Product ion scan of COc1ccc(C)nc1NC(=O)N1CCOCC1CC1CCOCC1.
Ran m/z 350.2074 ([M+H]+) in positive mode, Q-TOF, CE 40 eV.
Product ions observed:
79.055:39 81.070:30 86.061:41 92.050:98 114.056:35 150.043:41 165.067:999 186.150:169
CCS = 185.7
